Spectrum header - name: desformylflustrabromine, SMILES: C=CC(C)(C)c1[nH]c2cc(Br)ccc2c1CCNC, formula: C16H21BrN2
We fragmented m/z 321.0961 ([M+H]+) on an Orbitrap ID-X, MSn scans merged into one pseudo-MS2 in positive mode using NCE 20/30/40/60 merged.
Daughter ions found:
| m/z | rel. int. | ion |
|---|---|---|
| 44.0496 | 175 | C2H6N+ |
| 69.0699 | 157 | C5H9+ |
| 102.0463 | 201 |  |
| 129.0572 | 457 |  |
| 152.0619 | 151 |  |
| 167.0730 | 179 |  |
| 168.0809 | 136 |  |
| 180.0808 | 645 | C13H10N+ |
| 181.0886 | 723 | C13H11N+ |
| 196.1121 | 774 | C14H14N+ |
| 207.9758 | 822 | C9H7BrN+ |
| 211.1357 | 227 | C15H17N+ |
| 260.0071 | 209 | C13H11BrN+ |
| 274.0229 | 110 | C14H13BrN+ |
| 275.0306 | 230 | C14H14BrN+ |
| 290.0540 | 999 | C15H17BrN+ |
